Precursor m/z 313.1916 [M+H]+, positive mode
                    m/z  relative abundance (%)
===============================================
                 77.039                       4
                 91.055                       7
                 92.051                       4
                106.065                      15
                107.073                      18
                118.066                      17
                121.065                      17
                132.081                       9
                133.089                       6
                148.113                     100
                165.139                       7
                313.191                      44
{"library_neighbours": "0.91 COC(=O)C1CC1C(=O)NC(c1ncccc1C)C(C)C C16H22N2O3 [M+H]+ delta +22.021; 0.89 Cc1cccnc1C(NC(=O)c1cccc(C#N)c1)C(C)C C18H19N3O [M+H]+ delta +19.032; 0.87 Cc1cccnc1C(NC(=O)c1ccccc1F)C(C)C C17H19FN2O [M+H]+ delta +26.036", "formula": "C19H24N2O2", "rdbe": "9", "smiles": "COc1cccc(CC(=O)NC(c2ncccc2C)C(C)C)c1", "instrument": "Bruker timsTOF Pro 2", "collision_energy": "20/40/60 eV combined", "ccs": "176.3"}
